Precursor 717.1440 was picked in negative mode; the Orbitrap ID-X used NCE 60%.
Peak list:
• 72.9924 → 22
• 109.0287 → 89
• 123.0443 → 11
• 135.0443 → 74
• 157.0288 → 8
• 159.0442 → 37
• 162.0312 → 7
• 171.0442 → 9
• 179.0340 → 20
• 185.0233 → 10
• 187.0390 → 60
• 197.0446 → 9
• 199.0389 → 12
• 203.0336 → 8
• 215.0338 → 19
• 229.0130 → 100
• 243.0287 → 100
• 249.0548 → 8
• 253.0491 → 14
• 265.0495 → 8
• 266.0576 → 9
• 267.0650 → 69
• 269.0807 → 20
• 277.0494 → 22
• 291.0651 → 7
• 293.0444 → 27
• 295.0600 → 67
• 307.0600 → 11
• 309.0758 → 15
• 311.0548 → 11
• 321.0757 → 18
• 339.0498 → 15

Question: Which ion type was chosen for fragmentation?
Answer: [M-H]-
Question: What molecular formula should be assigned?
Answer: C36H30O16
Question: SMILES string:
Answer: O=C(OC(Cc1ccc(O)c(O)c1)C(=O)O)C1=Cc2cc(O)c(O)cc2C(c2ccc(O)c(O)c2)C1C(=O)OC(Cc1ccc(O)c(O)c1)C(=O)O
Question: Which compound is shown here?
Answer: Rabdosiin
Question: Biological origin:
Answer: Arnebia euchroma, Salvia yunnanensis, Lithospermum erythrorhizon, Isodon japonicus
